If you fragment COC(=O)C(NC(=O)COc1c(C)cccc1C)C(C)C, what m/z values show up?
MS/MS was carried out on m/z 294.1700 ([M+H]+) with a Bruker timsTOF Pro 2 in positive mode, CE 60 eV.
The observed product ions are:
# tall
105.0709 77.0390 79.0548
# medium
103.0552
# short
91.0548 98.0612 72.0810 84.0814
